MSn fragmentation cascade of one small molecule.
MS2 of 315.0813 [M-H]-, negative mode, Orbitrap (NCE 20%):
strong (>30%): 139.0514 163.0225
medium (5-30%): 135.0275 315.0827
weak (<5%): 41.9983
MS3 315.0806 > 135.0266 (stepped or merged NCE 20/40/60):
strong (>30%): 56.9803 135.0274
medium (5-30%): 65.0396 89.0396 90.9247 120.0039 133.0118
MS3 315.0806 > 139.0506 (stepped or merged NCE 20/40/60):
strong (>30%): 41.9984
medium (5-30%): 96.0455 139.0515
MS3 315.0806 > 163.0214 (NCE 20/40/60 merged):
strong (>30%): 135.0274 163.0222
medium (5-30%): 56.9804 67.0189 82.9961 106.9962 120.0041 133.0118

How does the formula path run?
C16H15N2O3S- -(C8H8N2O3)-> C8H7S-
C16H15N2O3S- -(C10H8OS)-> C6H7N2O2-
C16H15N2O3S- -(C7H8N2O2)-> C9H7OS-
Formula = C16H16N2O3S
Smiles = Cc1noc(C)c1C(=O)NCC(c1ccco1)c1cccs1
